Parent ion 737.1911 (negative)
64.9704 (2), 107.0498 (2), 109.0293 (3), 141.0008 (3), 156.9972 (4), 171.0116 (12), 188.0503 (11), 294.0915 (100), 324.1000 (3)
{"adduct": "[2M-H]-", "formula": "C15H19N3O6S", "fragments": "294.0915 C13H16N3O3S-, 171.0116 C7H7O3S-", "smiles": "COc1cc(S(=O)(=O)NCc2cc(C)nn2C)cc(C(=O)O)c1OC", "instrument": "Bruker timsTOF Pro 2", "collision_energy": "60 eV", "ccs": "253.1"}
